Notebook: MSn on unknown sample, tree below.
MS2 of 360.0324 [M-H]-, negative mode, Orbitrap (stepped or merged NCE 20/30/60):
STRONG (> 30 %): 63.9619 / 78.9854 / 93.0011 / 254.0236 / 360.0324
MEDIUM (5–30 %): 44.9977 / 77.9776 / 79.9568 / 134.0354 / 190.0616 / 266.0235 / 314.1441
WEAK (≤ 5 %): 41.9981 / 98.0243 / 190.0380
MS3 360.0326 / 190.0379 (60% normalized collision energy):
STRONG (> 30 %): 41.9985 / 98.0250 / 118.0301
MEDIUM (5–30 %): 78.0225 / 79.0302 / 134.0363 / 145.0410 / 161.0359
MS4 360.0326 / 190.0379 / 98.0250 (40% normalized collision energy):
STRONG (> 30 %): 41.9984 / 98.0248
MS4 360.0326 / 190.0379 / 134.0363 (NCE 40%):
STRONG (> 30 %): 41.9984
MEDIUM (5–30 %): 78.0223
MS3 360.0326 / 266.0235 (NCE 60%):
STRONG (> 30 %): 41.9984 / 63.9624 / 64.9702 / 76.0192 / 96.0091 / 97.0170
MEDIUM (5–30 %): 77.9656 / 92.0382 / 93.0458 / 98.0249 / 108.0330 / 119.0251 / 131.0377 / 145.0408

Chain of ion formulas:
C12H14N3O6S2-, minus C2H6O2S gives C10H8N3O4S-
Question: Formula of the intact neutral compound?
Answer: C12H15N3O6S2
Question: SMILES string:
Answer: CS(=O)(=O)CCNS(=O)(=O)c1ccc(N2C(=O)CCC2=O)nc1
